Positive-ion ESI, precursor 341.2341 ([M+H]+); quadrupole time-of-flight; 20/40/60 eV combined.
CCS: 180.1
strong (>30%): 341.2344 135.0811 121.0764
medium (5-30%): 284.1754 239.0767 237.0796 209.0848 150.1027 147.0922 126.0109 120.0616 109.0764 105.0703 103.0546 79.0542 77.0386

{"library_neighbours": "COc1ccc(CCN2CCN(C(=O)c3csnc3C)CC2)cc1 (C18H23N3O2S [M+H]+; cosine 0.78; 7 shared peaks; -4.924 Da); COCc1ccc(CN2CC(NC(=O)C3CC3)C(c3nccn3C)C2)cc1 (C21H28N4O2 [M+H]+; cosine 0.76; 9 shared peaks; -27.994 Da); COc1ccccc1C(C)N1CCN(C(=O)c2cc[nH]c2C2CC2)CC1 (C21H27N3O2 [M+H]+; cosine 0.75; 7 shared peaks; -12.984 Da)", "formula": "C20H28N4O", "fragments": "284.1754 C17H22N3O+, 150.1027 C8H12N3+, 147.0922 C9H11N2+, 135.0811 C9H11O+, 121.0764 C7H9N2+, 105.0703 C8H9+, 103.0546 C8H7+, 79.0542 C6H7+", "smiles": "c1cc(C(C)NCc2ccnc(N3CCN(C)CC3)c2)ccc1OC"}
